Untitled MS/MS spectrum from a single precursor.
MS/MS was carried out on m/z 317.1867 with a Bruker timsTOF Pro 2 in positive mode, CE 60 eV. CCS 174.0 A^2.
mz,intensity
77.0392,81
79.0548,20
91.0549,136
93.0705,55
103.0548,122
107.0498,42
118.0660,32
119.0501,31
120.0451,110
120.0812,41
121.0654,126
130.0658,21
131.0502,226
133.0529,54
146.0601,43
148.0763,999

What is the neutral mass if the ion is [M+H]+? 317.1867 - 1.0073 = 316.1794 Da.
A 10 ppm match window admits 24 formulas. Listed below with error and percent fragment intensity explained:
C11H24N8OS +0.1 ppm, 86%
C18H24N2O3 +2.3 ppm, 100%
C12H25N6O2P +5.6 ppm, 88%
C11H21FN8O2 +7.2 ppm, 86%
C13H22F2N6O -9.1 ppm, 86%
Fragments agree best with C18H24N2O3, which has 8 rings plus double bonds and a +2.3 ppm error.
Can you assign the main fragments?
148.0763 C9H10NO+, loss of C9H15NO2
131.0502 C9H7O+, loss of C9H18N2O2
121.0654 C8H9O+, loss of C10H16N2O2
103.0548 C8H7+, loss of C10H18N2O3
91.0549 C7H7+, loss of C11H18N2O3; benzyl/tropylium
Solution: 5-{8-oxa-2-azaspiro[4.5]decane-2-carbonyl}-2,3,4,5-tetrahydro-1,4-benzoxazepine (C18H24N2O3), SMILES O=C(C1NCCOc2ccccc21)N1CCC2(CCOCC2)C1.
